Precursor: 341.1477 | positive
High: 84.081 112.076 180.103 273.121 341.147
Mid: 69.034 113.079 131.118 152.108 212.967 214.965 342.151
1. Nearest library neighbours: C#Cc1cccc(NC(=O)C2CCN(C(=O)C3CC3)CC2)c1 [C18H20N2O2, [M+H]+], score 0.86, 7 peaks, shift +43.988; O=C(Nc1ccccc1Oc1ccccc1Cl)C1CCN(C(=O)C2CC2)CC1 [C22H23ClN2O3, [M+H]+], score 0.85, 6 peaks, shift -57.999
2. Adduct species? [M+H]+
3. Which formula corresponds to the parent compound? C17H19F3N2O2
4. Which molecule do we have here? 1-cyclopropanecarbonyl-N-[2-(trifluoromethyl)phenyl]piperidine-4-carboxamide
5. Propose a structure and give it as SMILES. C1CC1C(=O)N1CCC(C(=O)Nc2ccccc2C(F)(F)F)CC1
6. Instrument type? Bruker timsTOF Pro 2
7. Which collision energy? 20/40/60 eV combined
8. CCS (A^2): 174.1
